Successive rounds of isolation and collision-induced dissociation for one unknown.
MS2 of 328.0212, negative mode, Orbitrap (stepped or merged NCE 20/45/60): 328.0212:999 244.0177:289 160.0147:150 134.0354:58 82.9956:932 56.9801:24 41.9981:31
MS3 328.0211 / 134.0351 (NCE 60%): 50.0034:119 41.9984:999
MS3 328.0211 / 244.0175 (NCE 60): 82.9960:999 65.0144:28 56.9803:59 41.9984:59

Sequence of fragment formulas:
C15H10N3O2S2-, minus C9H6OS2 gives C6H4N3O-
C15H10N3O2S2-, minus C4H4S gives C11H6N3O2S-
adduct: [M-H]-
formula: C15H11N3O2S2
smiles: O=C(Nc1cccc(NC(=O)c2cccs2)n1)c1cccs1
